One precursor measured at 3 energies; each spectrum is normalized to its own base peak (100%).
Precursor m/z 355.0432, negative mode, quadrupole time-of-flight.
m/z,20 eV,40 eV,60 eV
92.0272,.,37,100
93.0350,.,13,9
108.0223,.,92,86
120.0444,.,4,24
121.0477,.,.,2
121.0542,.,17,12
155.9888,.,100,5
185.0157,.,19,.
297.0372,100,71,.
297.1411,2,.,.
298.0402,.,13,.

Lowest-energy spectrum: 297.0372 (C12H13N2O3S2-) on top. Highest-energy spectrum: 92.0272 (C6H4O-) on top.
Selected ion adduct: [M-H]-. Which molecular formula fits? C14H16N2O5S2. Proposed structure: c1cc(S(=O)(=O)N(C)Cc2scnc2C)ccc1OCC(=O)O.
